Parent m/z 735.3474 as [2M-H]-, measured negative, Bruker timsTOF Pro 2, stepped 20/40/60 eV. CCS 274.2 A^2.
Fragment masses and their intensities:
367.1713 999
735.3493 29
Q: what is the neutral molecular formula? C18H28N2O4S
